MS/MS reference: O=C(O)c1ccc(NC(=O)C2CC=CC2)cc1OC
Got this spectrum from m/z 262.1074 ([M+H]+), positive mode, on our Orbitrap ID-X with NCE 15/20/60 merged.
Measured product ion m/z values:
x <- c(65.0384, 67.0540, 92.0493, 94.0649, 107.0364, 110.0599, 120.0443, 135.0315, 150.0550, 151.0391, 153.0421, 244.0970, 262.1076)
rel_int <- c(5, 35, 5, 6, 11, 4, 4, 2, 54, 5, 4, 100, 17)
annotation <- c("C5H5+", "C5H7+", "C6H6N+", "C6H8N+", "C6H5NO+", "C6H8NO+", "C7H6NO+", "C7H5NO2+", "C8H8NO2+", "C8H7O3+", "C7H7NO3+", "C14H14NO3+", "C14H16NO4+")
